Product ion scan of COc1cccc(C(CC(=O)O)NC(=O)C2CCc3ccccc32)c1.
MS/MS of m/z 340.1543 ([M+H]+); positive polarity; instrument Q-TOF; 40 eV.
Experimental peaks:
91.0548/3 94.0419/5 109.0653/39 115.0546/9 117.0703/100 133.0655/5 136.0762/21 137.0602/27 144.0811/15 145.0655/3 161.0601/17 162.0920/15
CCS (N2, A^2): 178.5
